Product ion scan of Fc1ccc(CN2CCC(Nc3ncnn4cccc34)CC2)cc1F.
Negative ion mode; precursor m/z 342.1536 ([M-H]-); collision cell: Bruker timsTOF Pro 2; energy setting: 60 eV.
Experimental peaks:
**>30%** 133.0523 [C6H5N4-] / 91.0311 / 159.0677 [C8H7N4-] / 132.0576 [C7H6N3-] / 131.0364 [C6H3N4-] / 113.0204 [C6H3F2-]
**5-30%** 160.0670
**<5%** 127.0357 [C7H5F2-] / 173.0849 [C9H9N4-]
